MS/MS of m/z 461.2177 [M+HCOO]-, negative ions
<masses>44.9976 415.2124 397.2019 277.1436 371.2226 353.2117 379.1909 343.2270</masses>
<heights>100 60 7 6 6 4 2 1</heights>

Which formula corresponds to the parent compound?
C24H32O6
Exercise: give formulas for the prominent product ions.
415.2124 C24H31O6-, 397.2019 C24H29O5-, 277.1436 C16H21O4-
So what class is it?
Steroids and steroid derivatives
Please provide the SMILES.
CC12CCC(O)CC1CCC1C2C(=O)C(O)C2(C)C(c3ccc(=O)oc3)CCC12O
What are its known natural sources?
Bufo gargarizans, Bufo bufo
Instrument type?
Orbitrap ID-X
CE:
30% (normalized)
